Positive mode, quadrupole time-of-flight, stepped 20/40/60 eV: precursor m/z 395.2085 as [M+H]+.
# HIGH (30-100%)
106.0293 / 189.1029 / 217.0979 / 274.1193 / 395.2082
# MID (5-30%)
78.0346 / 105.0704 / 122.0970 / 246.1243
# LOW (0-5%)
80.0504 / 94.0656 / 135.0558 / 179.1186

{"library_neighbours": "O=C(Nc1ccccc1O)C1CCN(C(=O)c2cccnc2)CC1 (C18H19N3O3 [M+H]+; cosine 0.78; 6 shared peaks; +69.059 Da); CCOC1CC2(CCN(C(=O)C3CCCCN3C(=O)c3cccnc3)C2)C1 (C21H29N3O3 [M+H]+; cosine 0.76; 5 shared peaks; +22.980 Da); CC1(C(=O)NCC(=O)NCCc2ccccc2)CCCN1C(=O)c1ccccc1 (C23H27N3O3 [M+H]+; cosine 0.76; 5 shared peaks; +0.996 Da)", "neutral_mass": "394.2005", "formula": "C22H26N4O3", "groups": "amide, benzene ring, pyridine, piperidine", "smiles": "O=C(CNC(=O)C1CCCN(C(=O)c2ccncc2)C1)NCCc1ccccc1"}
